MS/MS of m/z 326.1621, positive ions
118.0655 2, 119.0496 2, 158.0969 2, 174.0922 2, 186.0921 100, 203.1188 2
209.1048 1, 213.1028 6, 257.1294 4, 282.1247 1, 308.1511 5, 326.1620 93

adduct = [M+H]+
candidate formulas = C17H19N5O2 (+2.9 ppm), C12H20ClN9 (+5.5 ppm), C14H29ClNO3P (-7.8 ppm), C10H24FN7S2 (+9.1 ppm); 30 CHNOPSFCl formulas within 10 ppm
formula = C17H19N5O2
fragments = 308.1511 C17H18N5O+, 213.1028 C13H13N2O+, 186.0921 C12H12NO+
smiles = Cc1ccc(-c2nc(CCNC(=O)C(C)n3cncn3)co2)cc1
name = N-{2-[2-(4-methylphenyl)-1,3-oxazol-4-yl]ethyl}-2-(1H-1,2,4-triazol-1-yl)propanamide
instrument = Bruker timsTOF Pro 2
collision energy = 20 eV
ccs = 178.8
